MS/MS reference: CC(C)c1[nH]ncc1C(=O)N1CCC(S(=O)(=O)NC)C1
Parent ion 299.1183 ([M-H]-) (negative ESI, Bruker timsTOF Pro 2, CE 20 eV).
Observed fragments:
over 30%:
93.9971 [CH4NO2S-] 163.0546 [C5H11N2O2S-] 299.1192 [C12H19N4O3S-]
5 to 30%:
204.1139 [C11H14N3O-]
up to 5%:
235.1562
